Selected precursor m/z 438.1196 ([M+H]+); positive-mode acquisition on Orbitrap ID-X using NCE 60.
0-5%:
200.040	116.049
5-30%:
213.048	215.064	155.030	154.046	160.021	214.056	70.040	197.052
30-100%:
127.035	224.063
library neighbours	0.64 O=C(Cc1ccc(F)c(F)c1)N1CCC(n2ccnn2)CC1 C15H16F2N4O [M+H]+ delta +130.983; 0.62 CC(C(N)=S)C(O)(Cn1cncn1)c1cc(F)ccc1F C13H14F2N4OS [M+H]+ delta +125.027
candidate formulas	C22H17F2N5OS (+0.3 ppm), C10H25Cl2N9O4S (-0.9 ppm), C15H30Cl2NO7P (-3.1 ppm), C15H20F5NO8 (+3.2 ppm), C13H17F2N7O8 (+3.8 ppm); 121 CHNOPSFCl formulas within 5 ppm
formula	C22H17F2N5OS
class	Phenylpropanes
groups	alcohol; nitrile; benzene ring; thiazole; aryl fluoride
name	Isavuconazole
smiles	CC(c1nc(-c2ccc(C#N)cc2)cs1)C(O)(Cn1cncn1)c1cc(F)ccc1F
